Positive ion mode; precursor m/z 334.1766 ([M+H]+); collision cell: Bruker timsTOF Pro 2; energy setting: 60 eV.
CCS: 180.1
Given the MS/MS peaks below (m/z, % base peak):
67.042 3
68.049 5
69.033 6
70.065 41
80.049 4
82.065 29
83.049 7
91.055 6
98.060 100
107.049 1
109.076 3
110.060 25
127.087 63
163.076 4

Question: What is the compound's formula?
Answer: C17H23N3O4
Question: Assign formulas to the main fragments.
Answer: 127.087 C6H11N2O+; 98.060 C5H8NO+; 70.065 C4H8N+
Question: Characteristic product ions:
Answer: 91.055 = benzyl/tropylium, 70.065 = pyrrolinium (proline/pyrrolidine immonium)
Question: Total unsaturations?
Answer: 8
Question: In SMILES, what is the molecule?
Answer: NC(=O)C1CCN(CC(=O)NCCc2ccc3c(c2)OCCO3)C1
